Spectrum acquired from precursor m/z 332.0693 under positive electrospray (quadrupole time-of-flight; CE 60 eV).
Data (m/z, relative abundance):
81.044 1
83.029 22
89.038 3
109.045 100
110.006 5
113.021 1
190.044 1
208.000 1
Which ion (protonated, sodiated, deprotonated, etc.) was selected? [M+H]+
Which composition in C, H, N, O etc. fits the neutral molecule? C16H14FN3S2
Detected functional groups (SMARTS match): thioether; benzene ring; thiophene; aryl fluoride
Candidate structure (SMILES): Fc1ccc(CSc2nnc(-c3cccs3)n2C2CC2)cc1
